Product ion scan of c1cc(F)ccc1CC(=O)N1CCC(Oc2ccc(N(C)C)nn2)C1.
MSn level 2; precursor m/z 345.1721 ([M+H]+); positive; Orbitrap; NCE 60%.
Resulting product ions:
+++ >30%	70.065 [C4H8N+]	140.082 [C6H10N3O+]
++ 5-30%	109.044 [C7H6F+]	125.058 [C5H7N3O+]
+ <5%	80.013 [C4H2NO+]	97.039 [C4H5N2O+]	111.068	125.070	206.098 [C12H13FNO+]
